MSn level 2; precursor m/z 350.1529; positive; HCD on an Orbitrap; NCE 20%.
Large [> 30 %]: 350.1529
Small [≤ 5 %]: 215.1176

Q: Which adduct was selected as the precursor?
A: [M+H]+
Q: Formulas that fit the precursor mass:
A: C17H23N3O3S (-1.1 ppm), C11H22F3N3O6 (-1.3 ppm), C11H24N7O2PS (+1.8 ppm), C18H24NO4P (+3.8 ppm), C9H22ClF2N7O3 (+4.4 ppm); 31 CHNOPSFCl formulas within 5 ppm
Q: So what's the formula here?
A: C17H23N3O3S
Q: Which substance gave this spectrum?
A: 2-(3-METHOXYPHENYL)-5-(PROPANE-1-SULFONYL)-4H,5H,6H,7H,8H-PYRAZOLO[1,5-A][1,4]DIAZEPINE
Q: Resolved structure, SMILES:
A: CCCS(=O)(=O)N1CCCn2nc(-c3cccc(OC)c3)cc2C1
